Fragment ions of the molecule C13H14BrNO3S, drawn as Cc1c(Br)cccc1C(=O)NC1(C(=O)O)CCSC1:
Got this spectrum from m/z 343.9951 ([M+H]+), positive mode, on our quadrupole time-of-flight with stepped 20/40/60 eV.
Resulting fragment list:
- Abundant: 196.9605 [C8H6BrO+] / 168.9655 [C7H6Br+] / 90.0468 [C7H6+]
- Less abundant: 89.0381 [C7H5+]
- Low abundance: 102.0387 [C4H8NS+]
Ion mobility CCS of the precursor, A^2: 166.4
